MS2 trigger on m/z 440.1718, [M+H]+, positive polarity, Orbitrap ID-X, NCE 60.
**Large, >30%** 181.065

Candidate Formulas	C25H21N5O3 (+0.2 ppm), C11H24F3N7O8 (+1.5 ppm), C16H27ClFN5O6 (+2.6 ppm), C24H25NO7 (+3.2 ppm), C16H29N3O9S (+4.7 ppm); 88 CHNOPSFCl formulas within 5 ppm
Formula	C25H21N5O3
Fragments	181.065 C13H9O+
Smiles	Cc1cc(NC(=O)C2c3ccccc3Oc3ccccc32)n(-c2nc(=O)c3c([nH]2)CCC3)n1
